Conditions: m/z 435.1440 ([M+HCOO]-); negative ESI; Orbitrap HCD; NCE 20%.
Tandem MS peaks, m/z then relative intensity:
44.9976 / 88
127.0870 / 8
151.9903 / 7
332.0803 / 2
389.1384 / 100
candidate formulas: C19H23ClN4O3 (-0.2 ppm), C17H27FN2O3S2 (+2.8 ppm), C20H23F5S (+4.4 ppm); 70 CHNOPSFCl formulas within 5 ppm
formula: C19H23ClN4O3
fragments: 389.1384 C19H22ClN4O3-, 151.9903 C7H3ClNO-
smiles: CN(CC(=O)NC1CC1)C(=O)C1CCN(c2noc3ccc(Cl)cc23)CC1
